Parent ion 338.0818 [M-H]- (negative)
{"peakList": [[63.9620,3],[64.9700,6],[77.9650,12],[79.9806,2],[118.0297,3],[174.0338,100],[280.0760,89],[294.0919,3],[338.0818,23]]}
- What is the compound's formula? C14H17N3O5S
- What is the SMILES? Cc1cnn(C)c1S(=O)(=O)NCc1cccc(OCC(=O)O)c1
- Which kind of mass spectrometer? Orbitrap ID-X
- Energy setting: merged NCE 20/30/60
